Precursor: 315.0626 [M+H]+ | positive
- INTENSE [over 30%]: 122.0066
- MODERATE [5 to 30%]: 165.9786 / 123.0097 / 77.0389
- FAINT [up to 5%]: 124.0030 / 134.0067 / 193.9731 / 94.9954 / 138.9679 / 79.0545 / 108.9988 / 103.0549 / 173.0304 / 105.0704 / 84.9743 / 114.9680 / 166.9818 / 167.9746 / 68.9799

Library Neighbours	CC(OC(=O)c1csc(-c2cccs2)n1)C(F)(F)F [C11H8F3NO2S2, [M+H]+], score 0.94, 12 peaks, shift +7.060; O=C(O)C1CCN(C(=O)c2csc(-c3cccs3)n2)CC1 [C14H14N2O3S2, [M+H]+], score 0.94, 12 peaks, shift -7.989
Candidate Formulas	C16H14N2OS2 (+1.8 ppm), C8H16ClF4N2O2P (-6.6 ppm), C18H15ClOS (+6.7 ppm); 83 CHNOPSFCl formulas within 10 ppm
Formula	C16H14N2OS2
Groups	amide; benzene ring; thiophene; thiazole
Smiles	Cc1ccc(C)c(NC(=O)c2csc(-c3cccs3)n2)c1
Instrument	Bruker timsTOF Pro 2
Collision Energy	60 eV
Ccs	173.2
